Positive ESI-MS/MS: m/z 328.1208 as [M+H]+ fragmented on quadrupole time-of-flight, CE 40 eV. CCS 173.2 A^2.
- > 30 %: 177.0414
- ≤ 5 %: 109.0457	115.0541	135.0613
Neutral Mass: 327.1132
Formula: C16H14FN5O2
Smiles: c1(=O)[nH]cnc2c(C(=O)N3CC(c4ccccc4F)C3)nn(C)c12
Name: 3-[3-(2-fluorophenyl)azetidine-1-carbonyl]-1-methyl-1H,6H,7H-pyrazolo[4,3-d]pyrimidin-7-one
